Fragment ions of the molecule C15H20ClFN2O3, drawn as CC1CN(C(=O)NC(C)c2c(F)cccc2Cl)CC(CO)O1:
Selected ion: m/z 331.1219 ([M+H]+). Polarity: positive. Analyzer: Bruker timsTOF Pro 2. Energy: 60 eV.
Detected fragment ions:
strong (>30%): 101.0391 121.0453 137.0156 157.0222
medium (5-30%): 70.0655 72.0814 74.0160 75.0236 84.0817 88.0767 95.0302 129.0455 132.1025
weak (<5%): 81.0579 94.0646 96.0806 114.0920
CCS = 246.3
